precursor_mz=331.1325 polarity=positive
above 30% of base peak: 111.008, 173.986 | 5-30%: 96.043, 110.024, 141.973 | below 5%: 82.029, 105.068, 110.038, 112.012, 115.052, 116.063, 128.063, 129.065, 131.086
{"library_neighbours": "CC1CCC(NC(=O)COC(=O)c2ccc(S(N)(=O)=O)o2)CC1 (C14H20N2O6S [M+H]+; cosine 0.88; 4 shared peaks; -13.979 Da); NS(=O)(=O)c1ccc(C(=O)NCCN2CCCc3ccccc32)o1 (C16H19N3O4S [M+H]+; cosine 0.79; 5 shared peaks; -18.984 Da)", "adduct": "[M+H]+", "candidate_formulas": "C14H22N2O5S (+0.9 ppm), C9H17F3N6O4 (-3.4 ppm), C15H23FN2OS2 (+5.0 ppm), C17H24ClFOS (+9.6 ppm); 64 CHNOPSFCl formulas within 10 ppm", "formula": "C14H22N2O5S", "fragments": "173.986 C5H4NO4S+, 141.973 C5H2O3S+, 110.024 C5H4NO2+", "groups": "amide; alcohol; sulfonamide; furan", "smiles": "CCC1(O)CN(C(=O)c2ccc(S(=O)(=O)NC(C)(C)C)o2)C1", "name": "N-tert-butyl-5-(3-ethyl-3-hydroxyazetidine-1-carbonyl)furan-2-sulfonamide", "instrument": "Bruker timsTOF Pro 2", "collision_energy": "60 eV", "ccs": "182.1"}
